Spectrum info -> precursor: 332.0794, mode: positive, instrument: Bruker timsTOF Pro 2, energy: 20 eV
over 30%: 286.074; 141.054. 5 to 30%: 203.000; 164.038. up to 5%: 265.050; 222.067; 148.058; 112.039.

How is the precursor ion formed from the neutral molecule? [M+H]+. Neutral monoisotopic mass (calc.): 331.0726. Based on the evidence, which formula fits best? C13H17NO7S. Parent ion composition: C13H18NO7S+. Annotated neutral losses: CH2O2 (formic acid (or H2O + CO)) to 286.074. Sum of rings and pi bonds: 6. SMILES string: COC(=O)c1cc(S(=O)(=O)N2CCCCC2C(=O)O)oc1C.
